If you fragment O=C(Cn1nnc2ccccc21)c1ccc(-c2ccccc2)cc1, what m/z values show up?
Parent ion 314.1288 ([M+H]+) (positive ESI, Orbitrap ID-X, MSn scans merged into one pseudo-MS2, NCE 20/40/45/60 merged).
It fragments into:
strong (>30%): 165.070 167.085 314.129
medium (5-30%): 115.054 128.062 152.062 163.054 164.062 166.078
weak (<5%): 91.054 126.046 139.054 141.070 150.046 151.054 181.065
